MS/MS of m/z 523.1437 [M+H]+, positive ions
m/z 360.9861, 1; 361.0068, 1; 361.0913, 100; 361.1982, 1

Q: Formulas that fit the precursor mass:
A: C14H32ClN8O5PS2 (+0.2 ppm), C15H29Cl2F5N6O2S (-1.1 ppm), C24H26O13 (-1.8 ppm), C24H30Cl2F2O6 (-4.5 ppm), C23H27ClN4O6S (+4.7 ppm); 293 CHNOPSFCl formulas within 5 ppm
Q: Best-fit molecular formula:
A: C24H26O13
Q: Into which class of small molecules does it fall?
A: Phenylpropanoids and polyketides / Isoflavonoids
Q: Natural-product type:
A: Shikimates and Phenylpropanoids > Isoflavonoids > Isoflavones
Q: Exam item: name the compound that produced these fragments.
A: Iridin
Q: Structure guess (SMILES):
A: COc1cc(-c2coc3cc(OC4OC(CO)C(O)C(O)C4O)c(OC)c(O)c3c2=O)cc(O)c1OC
Q: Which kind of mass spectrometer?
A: Orbitrap ID-X
Q: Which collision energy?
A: NCE 20%
